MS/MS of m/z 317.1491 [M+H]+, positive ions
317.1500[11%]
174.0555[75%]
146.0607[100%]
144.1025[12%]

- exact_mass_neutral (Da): 316.1423
- Formulas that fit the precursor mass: C17H20N2O4 (-1.5 ppm), C8H25N6O3PS (-8.9 ppm), C18H18F2N2O (+9.8 ppm); 45 CHNOPSFCl formulas within 10 ppm
- What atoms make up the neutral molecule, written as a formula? C17H20N2O4
- Can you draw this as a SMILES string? O=C(O)CC1CCN(C(=O)CN2Cc3ccccc3C2=O)CC1
- Which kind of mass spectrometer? Bruker timsTOF Pro 2
- Collision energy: 20 eV
- Collision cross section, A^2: 176.3
